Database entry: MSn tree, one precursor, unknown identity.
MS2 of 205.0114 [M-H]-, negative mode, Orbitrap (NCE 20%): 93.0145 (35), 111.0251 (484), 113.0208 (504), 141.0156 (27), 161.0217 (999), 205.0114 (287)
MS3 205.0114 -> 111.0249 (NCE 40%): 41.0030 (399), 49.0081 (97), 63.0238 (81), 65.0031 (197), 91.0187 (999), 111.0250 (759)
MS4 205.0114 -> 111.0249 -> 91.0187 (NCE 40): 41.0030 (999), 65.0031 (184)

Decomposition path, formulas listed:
C8H4F3O3- -(C2F2O2)-> C6H4FO- -(FH)-> C6H3O-
{"formula": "C8H5F3O3", "smiles": "O=C(O)c1cc(F)cc(OC(F)F)c1", "name": "3-(difluoromethoxy)-5-fluorobenzoic acid"}
